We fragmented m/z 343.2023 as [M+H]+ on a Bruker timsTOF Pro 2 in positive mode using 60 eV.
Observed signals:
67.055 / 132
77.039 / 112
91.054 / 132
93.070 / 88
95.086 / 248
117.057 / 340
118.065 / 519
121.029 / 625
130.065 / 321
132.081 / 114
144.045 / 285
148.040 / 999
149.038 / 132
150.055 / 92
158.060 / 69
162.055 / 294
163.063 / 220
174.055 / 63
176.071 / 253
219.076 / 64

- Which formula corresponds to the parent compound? C20H26N2O3
- What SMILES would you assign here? O=C(O)c1cccc(NC2CCN(C(=O)C(C3CC3)C3CC3)CC2)c1
